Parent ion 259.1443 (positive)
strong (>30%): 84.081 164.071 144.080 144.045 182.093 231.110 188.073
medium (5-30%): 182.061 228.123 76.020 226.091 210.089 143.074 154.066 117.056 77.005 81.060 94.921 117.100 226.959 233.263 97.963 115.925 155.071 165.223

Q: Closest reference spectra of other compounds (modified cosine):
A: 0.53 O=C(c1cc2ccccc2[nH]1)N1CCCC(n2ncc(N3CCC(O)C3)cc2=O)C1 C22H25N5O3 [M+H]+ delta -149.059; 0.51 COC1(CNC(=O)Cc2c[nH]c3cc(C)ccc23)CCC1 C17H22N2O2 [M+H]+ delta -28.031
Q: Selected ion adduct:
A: [M+H]+
Q: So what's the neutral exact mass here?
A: 258.1368
Q: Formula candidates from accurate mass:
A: C6H20FN6O2P (+0.3 ppm), C15H18N2O2 (+0.8 ppm), C12H19FN2O3 (-3.7 ppm), C8H15FN8O (+6.7 ppm); 13 CHNOPSFCl formulas within 10 ppm
Q: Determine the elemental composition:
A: C15H18N2O2
Q: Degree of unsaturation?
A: 8
Q: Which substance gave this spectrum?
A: methyl 3-(piperidin-4-yl)-1H-indole-5-carboxylate
Q: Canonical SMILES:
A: COC(=O)c1ccc2[nH]cc(C3CCNCC3)c2c1
Q: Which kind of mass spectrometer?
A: Bruker timsTOF Pro 2
Q: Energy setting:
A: 40 eV
Q: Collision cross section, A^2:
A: 165.0
